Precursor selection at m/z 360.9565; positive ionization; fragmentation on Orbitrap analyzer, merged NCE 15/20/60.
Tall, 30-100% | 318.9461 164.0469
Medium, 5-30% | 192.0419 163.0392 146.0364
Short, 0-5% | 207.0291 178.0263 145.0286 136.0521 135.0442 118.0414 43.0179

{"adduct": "[M+H]+", "formula": "C12H9IO5", "smiles": "CC(=O)Oc1cc(O)c(I)c2oc(C)cc(=O)c12", "name": "7-hydroxy-8-iodo-2-methyl-4-oxo-4H-chromen-5-yl acetate"}
